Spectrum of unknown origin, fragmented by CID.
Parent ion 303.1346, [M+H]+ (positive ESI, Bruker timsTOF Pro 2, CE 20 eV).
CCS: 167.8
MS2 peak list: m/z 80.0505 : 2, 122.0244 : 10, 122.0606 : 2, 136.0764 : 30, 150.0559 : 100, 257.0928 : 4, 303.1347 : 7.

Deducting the [M+H]+ adduct from the precursor gives 303.1346 - 1.0073 = 302.1273 Da.
10 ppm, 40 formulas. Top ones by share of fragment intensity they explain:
C9H18N8O2S -0.1 ppm, 100%
C13H19FN2O5 -1.6 ppm, 100%
C16H18N2O4 +2.2 ppm, 100%
C11H19ClN6O2 +5.0 ppm, 100%
C10H19N6O3P +5.6 ppm, 100%
Equal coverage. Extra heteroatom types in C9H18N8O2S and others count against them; C16H18N2O4 stands (+2.2 ppm, RDBE 9).
Main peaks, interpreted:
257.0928 C14H13N2O3+, loss of ethanol (C2H6O)
150.0559 C8H8NO2+, loss of C8H11NO2
136.0764 C8H10NO+, loss of C8H9NO3
122.0244 C6H4NO2+, loss of C10H15NO2
Fragment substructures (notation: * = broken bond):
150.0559 *C(=O)c1cccnc1OCC
136.0764 *Cc1cccc(OCC)n1
The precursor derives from (6-ethoxypyridin-2-yl)methyl 2-ethoxypyridine-3-carboxylate (C16H18N2O4), SMILES CCOc1cccc(COC(=O)c2cccnc2OCC)n1.
